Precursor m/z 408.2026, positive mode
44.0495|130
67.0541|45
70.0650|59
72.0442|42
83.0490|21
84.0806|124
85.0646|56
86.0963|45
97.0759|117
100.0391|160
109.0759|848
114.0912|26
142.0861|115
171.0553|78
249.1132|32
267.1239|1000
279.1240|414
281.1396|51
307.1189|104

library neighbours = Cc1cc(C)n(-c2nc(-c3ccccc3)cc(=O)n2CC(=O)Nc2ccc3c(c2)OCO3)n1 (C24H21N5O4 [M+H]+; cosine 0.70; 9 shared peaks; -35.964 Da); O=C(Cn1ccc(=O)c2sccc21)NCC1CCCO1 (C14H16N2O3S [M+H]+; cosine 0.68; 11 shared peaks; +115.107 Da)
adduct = [M+H]+
neutral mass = 407.1957
formula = C22H25N5O3
groups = amide; benzene ring; pyrazole; pyrimidine
smiles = C1COC(CNC(=O)Cn2c(-n3nc(C)cc3C)nc(-c3ccccc3)cc2=O)C1
instrument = Orbitrap ID-X
collision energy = 45% (normalized)
